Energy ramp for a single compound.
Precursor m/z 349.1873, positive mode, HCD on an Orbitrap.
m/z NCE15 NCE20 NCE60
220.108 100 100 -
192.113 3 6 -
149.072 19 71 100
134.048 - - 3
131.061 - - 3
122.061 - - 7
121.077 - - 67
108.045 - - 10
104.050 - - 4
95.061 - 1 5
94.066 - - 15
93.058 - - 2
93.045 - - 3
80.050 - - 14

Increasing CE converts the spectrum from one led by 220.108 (C11H14N3O2+) to one led by 149.072 (C8H9N2O+).
adduct: [M+H]+
fragments: 220.108 C11H14N3O2+, 149.072 C8H9N2O+, 121.077 C7H9N2+, 108.045 C6H6NO+, 94.066 C6H8N+, 80.050 C5H6N+
formula: C17H24N4O4
smiles: CN(CC(=O)N1CCCC(C(=O)O)C1)C(=O)C1CC1c1cnn(C)c1
